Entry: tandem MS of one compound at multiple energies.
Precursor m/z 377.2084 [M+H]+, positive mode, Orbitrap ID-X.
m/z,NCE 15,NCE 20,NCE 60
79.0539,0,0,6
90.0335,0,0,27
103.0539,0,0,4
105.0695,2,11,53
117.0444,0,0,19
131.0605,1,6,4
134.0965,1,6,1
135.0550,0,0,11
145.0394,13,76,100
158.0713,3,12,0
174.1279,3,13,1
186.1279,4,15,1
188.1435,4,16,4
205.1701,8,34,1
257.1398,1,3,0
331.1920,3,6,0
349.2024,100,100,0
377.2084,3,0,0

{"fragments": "205.1701 C13H21N2+, 188.1435 C13H18N+, 186.1279 C13H16N+, 174.1279 C12H16N+, 105.0695 C8H9+, 90.0335 C6H4N+", "formula": "C21H24N6O", "smiles": "C(CN1CCC(CNC(=O)c2ccc(-n3cnnn3)cc2)C1)c1ccccc1"}
